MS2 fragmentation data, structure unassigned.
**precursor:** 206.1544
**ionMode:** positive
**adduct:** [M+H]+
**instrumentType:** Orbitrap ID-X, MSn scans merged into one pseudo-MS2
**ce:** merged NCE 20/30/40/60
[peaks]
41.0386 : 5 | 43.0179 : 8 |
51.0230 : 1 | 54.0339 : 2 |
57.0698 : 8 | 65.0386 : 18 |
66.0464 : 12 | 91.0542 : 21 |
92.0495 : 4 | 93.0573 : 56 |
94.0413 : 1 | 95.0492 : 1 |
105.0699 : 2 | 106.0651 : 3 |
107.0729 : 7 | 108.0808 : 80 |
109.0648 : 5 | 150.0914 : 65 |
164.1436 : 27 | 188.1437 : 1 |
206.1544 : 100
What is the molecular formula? C13H19NO
Write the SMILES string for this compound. CCCCc1ccc(NC(C)=O)c(C)c1
